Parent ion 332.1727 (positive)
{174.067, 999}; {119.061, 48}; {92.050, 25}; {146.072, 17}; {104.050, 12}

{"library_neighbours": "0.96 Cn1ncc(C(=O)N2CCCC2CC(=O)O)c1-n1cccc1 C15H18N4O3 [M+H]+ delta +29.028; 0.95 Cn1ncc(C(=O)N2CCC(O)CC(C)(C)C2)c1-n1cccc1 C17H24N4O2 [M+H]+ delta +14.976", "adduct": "[M+H]+", "neutral_mass": "331.1644", "candidate_formulas": "C16H21N5O3 (+3.0 ppm), C11H27F2N5S2 (-6.6 ppm), C13H25N5O3S (-7.2 ppm); 34 CHNOPSFCl formulas within 10 ppm", "formula": "C16H21N5O3", "groups": "amide, carbamate, pyrrolidine, pyrazole", "smiles": "CN(C)C(=O)OC1CCN(C(=O)c2cnn(C)c2-n2cccc2)C1", "name": "1-[1-methyl-5-(1H-pyrrol-1-yl)-1H-pyrazole-4-carbonyl]pyrrolidin-3-yl N,N-dimethylcarbamate", "instrument": "Bruker timsTOF Pro 2", "collision_energy": "40 eV", "ccs": "178.9"}
